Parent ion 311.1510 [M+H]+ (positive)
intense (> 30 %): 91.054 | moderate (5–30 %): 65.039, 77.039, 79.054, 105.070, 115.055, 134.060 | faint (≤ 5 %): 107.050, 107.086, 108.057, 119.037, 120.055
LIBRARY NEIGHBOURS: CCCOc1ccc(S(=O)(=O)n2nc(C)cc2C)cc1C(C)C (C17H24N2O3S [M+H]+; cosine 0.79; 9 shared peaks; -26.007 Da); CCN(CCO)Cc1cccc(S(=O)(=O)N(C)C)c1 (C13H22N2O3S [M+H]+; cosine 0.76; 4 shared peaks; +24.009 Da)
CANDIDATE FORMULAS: C17H18N4O2 (+2.4 ppm), C16H23ClN2O2 (-3.5 ppm), C12H19ClN8 (+5.2 ppm); 31 CHNOPSFCl formulas within 10 ppm
FORMULA: C17H18N4O2
PRECURSOR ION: C17H19N4O2+
FRAGMENTS: 115.055 C9H7+, 91.054 C7H7+, 77.039 C6H5+
SMILES: c1cc(OCCn2nnc(-c3cccc(OC)c3)n2)ccc1C
INSTRUMENT: Bruker timsTOF Pro 2
COLLISION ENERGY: 60 eV
CCS: 175.4
